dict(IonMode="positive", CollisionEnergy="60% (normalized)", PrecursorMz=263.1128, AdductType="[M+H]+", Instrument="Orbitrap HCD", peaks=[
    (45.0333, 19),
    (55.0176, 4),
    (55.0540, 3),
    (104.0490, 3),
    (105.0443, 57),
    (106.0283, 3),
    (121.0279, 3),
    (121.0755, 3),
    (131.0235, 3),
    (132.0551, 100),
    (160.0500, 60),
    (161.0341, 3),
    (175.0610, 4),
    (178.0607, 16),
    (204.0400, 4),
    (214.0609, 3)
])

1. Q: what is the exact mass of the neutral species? 262.1066
2. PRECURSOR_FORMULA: C12H15N4O3+
3. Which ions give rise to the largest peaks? 175.0610 C8H7N4O+, 160.0500 C8H6N3O+, 132.0551 C7H6N3+, 55.0176 C3H3O+, 45.0333 C2H5O+
4. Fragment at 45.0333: C2H5O+
5. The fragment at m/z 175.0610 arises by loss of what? C4H8O2
6. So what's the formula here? C12H14N4O3
7. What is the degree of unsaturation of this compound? 8
8. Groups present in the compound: amide; methoxy; benzene ring; pyrazole
9. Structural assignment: COCCC(=O)Nc1ccc2[nH]nc(C(N)=O)c2c1
